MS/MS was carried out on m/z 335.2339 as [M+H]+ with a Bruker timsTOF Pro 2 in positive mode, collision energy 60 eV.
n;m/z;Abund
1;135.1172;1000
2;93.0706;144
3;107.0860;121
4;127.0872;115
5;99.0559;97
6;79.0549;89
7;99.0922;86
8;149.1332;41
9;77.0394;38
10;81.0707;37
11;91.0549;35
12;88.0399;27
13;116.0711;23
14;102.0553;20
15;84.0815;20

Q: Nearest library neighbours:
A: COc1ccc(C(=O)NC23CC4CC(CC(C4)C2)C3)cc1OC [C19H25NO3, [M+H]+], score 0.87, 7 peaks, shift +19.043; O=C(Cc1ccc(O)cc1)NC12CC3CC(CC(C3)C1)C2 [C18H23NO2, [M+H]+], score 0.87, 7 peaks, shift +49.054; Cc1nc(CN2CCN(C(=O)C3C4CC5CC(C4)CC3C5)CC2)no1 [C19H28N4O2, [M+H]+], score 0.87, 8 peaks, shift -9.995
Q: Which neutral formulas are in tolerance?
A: C19H30N2O3 (+2.9 ppm), C19H30F4 (-5.2 ppm), C14H31ClN6O (+5.5 ppm), C16H34N2O3S (-7.2 ppm), C12H27FN8O2 (+7.5 ppm); 16 CHNOPSFCl formulas within 10 ppm
Q: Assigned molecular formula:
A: C19H30N2O3
Q: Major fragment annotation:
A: 149.1332 C11H17+, 135.1172 C10H15+, 127.0872 C6H11N2O+, 107.0860 C8H11+, 99.0922 C5H11N2+, 99.0559 C4H7N2O+, 93.0706 C7H9+, 79.0549 C6H7+
Q: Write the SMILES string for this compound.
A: COC(=O)N1CCCN(C(=O)CC23CC4CC(CC(C4)C2)C3)CC1
